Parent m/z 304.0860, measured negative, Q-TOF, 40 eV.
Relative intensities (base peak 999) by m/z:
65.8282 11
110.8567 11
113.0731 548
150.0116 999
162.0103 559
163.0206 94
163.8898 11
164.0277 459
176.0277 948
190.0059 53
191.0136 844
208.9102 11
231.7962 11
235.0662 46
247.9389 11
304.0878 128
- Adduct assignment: [M-H]-
- Elemental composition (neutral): C15H16ClN3O2
- Deduced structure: c12ccc(Cl)cc1c(CC(=O)N1CC(=O)N(CC)C1)c[nH]2
- Which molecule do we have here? 1-[2-(5-chloro-1H-indol-3-yl)acetyl]-3-ethylimidazolidin-4-one
